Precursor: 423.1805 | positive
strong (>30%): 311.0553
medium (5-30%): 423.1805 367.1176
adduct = [M+H]+
formula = C25H26O6
fragments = 367.1176 C21H19O6+; 311.0553 C17H11O6+
neutral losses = C4H8 (butene) to 367.1176
class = Flavones
np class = Shikimates and Phenylpropanoids; Flavonoids
smiles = CC(C)=CCc1c(-c2ccc(O)cc2O)oc2c(CC=C(C)C)c(O)cc(O)c2c1=O
name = Mulberrin
main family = Moraceae
instrument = Orbitrap ID-X
collision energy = NCE 30
